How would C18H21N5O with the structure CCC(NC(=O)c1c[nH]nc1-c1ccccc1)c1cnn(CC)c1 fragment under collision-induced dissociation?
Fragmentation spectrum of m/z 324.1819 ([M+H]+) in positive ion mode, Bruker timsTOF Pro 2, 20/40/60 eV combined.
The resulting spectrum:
81.0456,18 <C4H5N2+>
82.0659,4
109.0766,36 <C6H9N2+>
116.0502,2
137.1079,100 <C8H13N2+>
144.0449,4
171.0558,24 <C10H7N2O+>
188.0823,2 <C10H10N3O+>
324.1826,26 <C18H22N5O+>
